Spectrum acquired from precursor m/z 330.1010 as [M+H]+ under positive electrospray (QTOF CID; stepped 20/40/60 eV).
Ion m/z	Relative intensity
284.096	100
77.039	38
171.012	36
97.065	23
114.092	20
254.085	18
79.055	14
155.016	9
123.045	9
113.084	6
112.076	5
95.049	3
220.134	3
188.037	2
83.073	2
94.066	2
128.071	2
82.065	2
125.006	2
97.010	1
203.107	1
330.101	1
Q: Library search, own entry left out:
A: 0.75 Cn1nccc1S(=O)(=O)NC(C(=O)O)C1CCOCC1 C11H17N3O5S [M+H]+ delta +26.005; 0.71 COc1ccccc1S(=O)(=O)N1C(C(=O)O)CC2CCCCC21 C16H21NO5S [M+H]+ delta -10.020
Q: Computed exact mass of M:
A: 329.0933
Q: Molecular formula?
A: C14H19NO6S
Q: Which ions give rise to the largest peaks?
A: 284.096 C13H18NO4S+; 254.085 C12H16NO3S+; 171.012 C7H7O3S+; 155.016 C7H7O2S+; 114.092 C6H12NO+; 97.065 C6H9O+; 79.055 C6H7+; 77.039 C6H5+
Q: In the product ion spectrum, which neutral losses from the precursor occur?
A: CH2O2 (formic acid (or H2O + CO)) to 284.096
Q: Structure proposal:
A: COc1ccccc1S(=O)(=O)NC(C(=O)O)C1CCOCC1
